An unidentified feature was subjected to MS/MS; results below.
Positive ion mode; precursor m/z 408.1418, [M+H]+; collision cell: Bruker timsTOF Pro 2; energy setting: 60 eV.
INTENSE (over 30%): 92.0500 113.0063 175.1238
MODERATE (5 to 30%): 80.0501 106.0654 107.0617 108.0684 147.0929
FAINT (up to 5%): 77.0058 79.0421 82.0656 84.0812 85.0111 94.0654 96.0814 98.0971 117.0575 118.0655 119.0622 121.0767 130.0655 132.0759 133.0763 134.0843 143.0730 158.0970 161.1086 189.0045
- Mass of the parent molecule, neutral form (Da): 407.1337
- Assign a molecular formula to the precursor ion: C19H26N3O3S2+
- Fragment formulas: 175.1238 C11H15N2+; 147.0929 C9H11N2+; 92.0500 C6H6N+
- Which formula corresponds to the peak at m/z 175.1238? C11H15N2+
- Single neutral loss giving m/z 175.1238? C8H11NO3S2
- Characteristic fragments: 84.0812 = tetrahydropyridinium (piperidine type)
- Which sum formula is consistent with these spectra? C19H25N3O3S2
- What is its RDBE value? 9
- Functional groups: amide, sulfone, tertiary amine, pyridine, piperidine, thiophene
- Propose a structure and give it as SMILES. c1cc(CN2CCCCC2C(=O)NCc2ccc(S(=O)(=O)CC)s2)ccn1
